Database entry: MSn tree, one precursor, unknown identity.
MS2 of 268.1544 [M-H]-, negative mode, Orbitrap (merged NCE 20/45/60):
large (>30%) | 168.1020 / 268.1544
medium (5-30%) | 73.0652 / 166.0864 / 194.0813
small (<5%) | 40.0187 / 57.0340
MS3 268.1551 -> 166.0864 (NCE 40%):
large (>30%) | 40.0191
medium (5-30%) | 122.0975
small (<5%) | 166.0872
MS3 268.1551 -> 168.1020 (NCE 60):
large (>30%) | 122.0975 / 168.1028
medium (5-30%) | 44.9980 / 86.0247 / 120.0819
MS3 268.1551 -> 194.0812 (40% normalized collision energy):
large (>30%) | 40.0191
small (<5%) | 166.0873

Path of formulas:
C14H22NO4- -(C5H10O2)-> C9H12NO2-
C14H22NO4- -(C5H8O2)-> C9H14NO2-
C14H22NO4- -(C4H10O)-> C10H12NO3-
- Determine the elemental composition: C14H23NO4
- Structure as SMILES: CC(C)(C)OC(=O)N1CC2(CCCC2)CC1C(=O)O
